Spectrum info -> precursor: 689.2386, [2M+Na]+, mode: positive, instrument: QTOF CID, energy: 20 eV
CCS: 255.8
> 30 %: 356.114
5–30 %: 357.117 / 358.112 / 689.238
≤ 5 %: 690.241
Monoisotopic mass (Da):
333.1244
Predicted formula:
C17H20ClN3O2
